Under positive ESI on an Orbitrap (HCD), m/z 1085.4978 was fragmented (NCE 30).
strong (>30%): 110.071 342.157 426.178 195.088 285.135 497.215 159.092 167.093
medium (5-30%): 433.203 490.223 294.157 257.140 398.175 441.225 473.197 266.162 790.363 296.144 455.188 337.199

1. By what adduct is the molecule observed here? [M+H]+
2. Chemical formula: C51H68N14O11S
3. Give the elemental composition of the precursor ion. C51H69N14O11S+
4. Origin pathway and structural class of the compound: Amino acids and Peptides / Oligopeptides
5. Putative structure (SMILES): CSCCC(NC(=O)C(Cc1ccccc1)NC(=O)C(Cc1cnc[nH]1)NC(=O)CNC(=O)C(NC(=O)C(C)NC(=O)C(Cc1c[nH]c2ccccc12)NC(=O)C(CCC(N)=O)NC(=O)C1CCC(=O)N1)C(C)C)C(N)=O
6. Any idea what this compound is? litorin
